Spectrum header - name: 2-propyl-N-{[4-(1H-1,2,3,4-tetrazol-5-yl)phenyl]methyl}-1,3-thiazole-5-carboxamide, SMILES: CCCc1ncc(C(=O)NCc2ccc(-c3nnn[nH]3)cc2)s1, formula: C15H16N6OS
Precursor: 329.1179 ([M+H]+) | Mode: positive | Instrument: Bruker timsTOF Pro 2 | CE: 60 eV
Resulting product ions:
# DOMINANT (>30%)
183.056	155.061	131.061	126.038 [C6H8NS+]	99.014 [C4H5NS+]
# INTERMEDIATE (5-30%)
156.045	128.052 [C6H10NS+]	116.050 [C8H6N+]	112.021 [C5H6NS+]	104.050 [C7H6N+]	101.011	89.039 [C7H5+]	83.991 [C3H2NS+]	77.038 [C6H5+]
# MINOR (<5%)
129.045	86.006 [C3H4NS+]
Collision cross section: 191.3
